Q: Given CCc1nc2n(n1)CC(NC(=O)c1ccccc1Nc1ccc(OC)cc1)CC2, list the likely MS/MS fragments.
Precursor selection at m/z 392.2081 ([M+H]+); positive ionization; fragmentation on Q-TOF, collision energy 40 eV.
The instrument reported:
m/z;Relative (%);Annotation
150.1030;6;C8H12N3+
167.1297;4;C8H15N4+
168.1137;5;
183.0684;20;
211.0634;19;
226.0868;100;C14H12NO2+
